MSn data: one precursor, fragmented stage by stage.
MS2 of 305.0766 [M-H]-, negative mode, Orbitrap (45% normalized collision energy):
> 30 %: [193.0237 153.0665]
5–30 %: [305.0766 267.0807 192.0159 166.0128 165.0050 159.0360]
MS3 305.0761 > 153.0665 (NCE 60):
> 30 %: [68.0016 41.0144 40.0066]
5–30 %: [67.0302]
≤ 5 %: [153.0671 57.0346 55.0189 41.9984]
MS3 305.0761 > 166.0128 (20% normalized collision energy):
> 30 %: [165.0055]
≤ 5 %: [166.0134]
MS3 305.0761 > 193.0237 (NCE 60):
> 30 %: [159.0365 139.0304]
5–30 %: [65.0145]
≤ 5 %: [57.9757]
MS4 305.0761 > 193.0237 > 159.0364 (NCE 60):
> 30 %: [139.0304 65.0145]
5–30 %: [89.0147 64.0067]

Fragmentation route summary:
C15H14FN2O2S- -(C6H8O2)-> C9H6FN2S- -(H2S)-> C9H4FN2-
{"formula": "C15H15FN2O2S", "smiles": "c1(-c2ccc(F)cc2)cnc(NC(=O)C2CCOC2C)s1", "name": "N-[5-(4-fluorophenyl)-1,3-thiazol-2-yl]-2-methyloxolane-3-carboxamide"}
